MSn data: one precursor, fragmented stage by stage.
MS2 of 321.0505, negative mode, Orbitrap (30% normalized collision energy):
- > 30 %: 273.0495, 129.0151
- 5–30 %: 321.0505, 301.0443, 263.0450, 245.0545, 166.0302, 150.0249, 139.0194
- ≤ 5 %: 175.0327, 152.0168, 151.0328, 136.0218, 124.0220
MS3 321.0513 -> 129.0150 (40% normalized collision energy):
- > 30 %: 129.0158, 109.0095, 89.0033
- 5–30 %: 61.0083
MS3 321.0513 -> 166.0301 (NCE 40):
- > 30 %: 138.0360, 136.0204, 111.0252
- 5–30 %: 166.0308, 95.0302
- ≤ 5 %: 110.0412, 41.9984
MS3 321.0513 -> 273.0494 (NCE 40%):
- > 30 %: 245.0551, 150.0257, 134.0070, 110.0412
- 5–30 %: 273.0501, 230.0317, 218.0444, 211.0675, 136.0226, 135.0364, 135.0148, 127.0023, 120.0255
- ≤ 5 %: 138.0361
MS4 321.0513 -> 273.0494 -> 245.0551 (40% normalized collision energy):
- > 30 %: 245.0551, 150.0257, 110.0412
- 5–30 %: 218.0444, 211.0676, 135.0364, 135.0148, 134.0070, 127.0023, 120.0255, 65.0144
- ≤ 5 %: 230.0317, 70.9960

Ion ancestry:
C15H11F2N2O2S- -(CHFO)-> C14H10FN2OS- -(CO)-> C13H10FN2S-
Question: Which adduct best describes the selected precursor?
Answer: [M-H]-
Question: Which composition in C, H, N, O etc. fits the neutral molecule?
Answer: C15H12F2N2O2S
Question: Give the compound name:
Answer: N-(3-cyano-4,5-dimethylthiophen-2-yl)-2-(2,4-difluorophenoxy)acetamide
Question: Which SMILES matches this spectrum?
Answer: Cc1sc(NC(=O)COc2ccc(F)cc2F)c(C#N)c1C
